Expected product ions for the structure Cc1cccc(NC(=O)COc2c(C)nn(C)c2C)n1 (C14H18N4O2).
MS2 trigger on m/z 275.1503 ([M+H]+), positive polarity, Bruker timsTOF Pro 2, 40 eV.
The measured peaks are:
80.050 : 8, 81.058 : 15, 92.050 : 11, 98.060 : 5,
108.069 : 100, 111.092 : 3, 121.076 : 7, 127.087 : 3,
135.056 : 16, 139.087 : 4, 149.071 : 17
CCS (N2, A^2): 169.1
